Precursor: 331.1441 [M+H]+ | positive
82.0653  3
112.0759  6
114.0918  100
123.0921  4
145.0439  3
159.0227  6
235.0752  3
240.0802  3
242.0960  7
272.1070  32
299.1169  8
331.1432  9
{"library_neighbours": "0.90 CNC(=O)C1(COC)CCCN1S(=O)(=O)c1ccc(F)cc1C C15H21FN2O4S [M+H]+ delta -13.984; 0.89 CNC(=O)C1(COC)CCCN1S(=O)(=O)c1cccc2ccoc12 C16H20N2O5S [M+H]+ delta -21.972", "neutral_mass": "330.1362", "formula": "C13H22N4O4S", "fragments": "299.1169 C12H19N4O3S+; 272.1070 C11H18N3O3S+; 114.0918 C6H12NO+", "neutral_losses": "CH4O (methanol) to 299.1169", "rdbe": "5", "smiles": "CCn1cc(S(=O)(=O)N2CCCC2(COC)C(=O)NC)cn1", "name": "1-[(1-ethyl-1H-pyrazol-4-yl)sulfonyl]-2-(methoxymethyl)-N-methylpyrrolidine-2-carboxamide", "instrument": "Bruker timsTOF Pro 2", "collision_energy": "20 eV", "ccs": "171.4"}
